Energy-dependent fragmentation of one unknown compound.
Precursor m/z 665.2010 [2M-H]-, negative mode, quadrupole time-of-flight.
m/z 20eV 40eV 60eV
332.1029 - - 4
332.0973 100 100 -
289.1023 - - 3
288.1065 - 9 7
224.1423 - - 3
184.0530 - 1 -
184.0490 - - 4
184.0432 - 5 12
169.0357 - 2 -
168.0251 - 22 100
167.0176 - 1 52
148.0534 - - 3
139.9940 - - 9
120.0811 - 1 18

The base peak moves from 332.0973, C17H18NO4S-, at the lowest energy to 168.0251, C8H8O2S-, at the highest.
Which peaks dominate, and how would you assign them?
332.0973 C17H18NO4S-, 184.0432 C8H10NO2S-, 168.0251 C8H8O2S-, 167.0176 C8H7O2S-, 120.0811 C8H10N-
Determine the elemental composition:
C17H19NO4S
Structure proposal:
Cc1cccc(N(C)S(=O)(=O)c2ccc(CCC(=O)O)cc2)c1
